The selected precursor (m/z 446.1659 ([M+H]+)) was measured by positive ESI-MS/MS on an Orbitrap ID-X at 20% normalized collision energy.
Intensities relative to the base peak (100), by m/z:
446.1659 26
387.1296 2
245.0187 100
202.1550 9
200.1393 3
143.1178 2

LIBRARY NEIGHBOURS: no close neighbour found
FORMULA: C23H28ClN3O2S
FRAGMENTS: 245.0187 C14H10ClS+, 202.1550 C9H20N3O2+, 200.1393 C9H18N3O2+
SMILES: C(COC1Cc2cc(Cl)ccc2Sc2ccccc21)N1CCN(CCC(N)=O)CC1
NAME: 3-(4-{2-[(2-chloro-10,11-dihydrodibenzo[b,f]thiepin-10-yl)oxy]ethyl}-1-piperazinyl)propanamide
